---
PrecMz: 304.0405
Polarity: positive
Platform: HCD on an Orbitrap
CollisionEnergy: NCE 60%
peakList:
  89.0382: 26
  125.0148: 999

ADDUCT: [M+H]+
CANDIDATE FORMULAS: C15H11Cl2N3 (+0.7 ppm), C8H15FNO6PS (-3.1 ppm), C13H6F5NO2 (+4.5 ppm); 32 CHNOPSFCl formulas within 5 ppm
FORMULA: C15H11Cl2N3
FRAGMENTS: 125.0148 C7H6Cl+
GROUPS: benzene ring, pyrimidine, aryl chloride
SMILES: Clc1ccc(CNc2ncnc3ccc(Cl)cc23)cc1
NAME: 6-chloro-N-(4-chlorobenzyl)quinazolin-4-amine
